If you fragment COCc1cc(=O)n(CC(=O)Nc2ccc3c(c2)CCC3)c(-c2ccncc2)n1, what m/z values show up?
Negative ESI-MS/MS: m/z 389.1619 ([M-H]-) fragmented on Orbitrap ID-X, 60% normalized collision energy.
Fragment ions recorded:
144.0556 2 C8H6N3-
185.0578 24 C10H7N3O-
186.0656 68 C10H8N3O-
200.0450 4 C10H6N3O2-
216.0760 100 C11H10N3O2-
217.0477 2
